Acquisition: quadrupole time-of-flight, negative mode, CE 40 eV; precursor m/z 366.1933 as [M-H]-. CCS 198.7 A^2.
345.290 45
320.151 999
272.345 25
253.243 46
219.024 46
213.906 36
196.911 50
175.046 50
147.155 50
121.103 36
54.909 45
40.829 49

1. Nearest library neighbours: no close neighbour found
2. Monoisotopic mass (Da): 367.2008
3. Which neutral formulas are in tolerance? C12H26F5N5O2 (-0.2 ppm), C20H33NOS2 (+0.6 ppm), C20H25N5O2 (-0.7 ppm), C15H28F3N5S (-3.2 ppm), C17H26FN5O3 (-3.8 ppm); 33 CHNOPSFCl formulas within 10 ppm
4. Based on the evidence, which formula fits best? C20H25N5O2
5. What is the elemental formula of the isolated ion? C20H24N5O2-
6. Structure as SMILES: Cc1ccc(CN2C(=O)CCC2C(=O)NCc2nnc3n2CCCC3)cc1
